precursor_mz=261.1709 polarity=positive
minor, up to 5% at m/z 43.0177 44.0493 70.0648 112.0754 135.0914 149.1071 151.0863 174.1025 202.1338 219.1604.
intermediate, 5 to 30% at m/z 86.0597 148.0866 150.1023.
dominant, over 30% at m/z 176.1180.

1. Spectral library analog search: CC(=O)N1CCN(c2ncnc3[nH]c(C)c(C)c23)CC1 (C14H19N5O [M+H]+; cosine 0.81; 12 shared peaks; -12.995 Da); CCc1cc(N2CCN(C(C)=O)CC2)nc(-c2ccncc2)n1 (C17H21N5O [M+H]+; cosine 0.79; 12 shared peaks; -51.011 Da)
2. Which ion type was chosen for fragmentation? [M+H]+
3. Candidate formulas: C14H20N4O (-0.3 ppm), C14H28S2 (+1.5 ppm), C9H20F4N4 (+4.7 ppm), C11H21FN4O2 (-4.7 ppm); 5 CHNOPSFCl formulas within 5 ppm
4. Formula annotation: C14H20N4O
5. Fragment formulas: 176.1180 C10H14N3+, 150.1023 C8H12N3+, 148.0866 C8H10N3+
6. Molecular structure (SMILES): C1CCc2nc(N3CCN(C(C)=O)CC3)ncc2C1
7. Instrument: Orbitrap ID-X
8. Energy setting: NCE 60
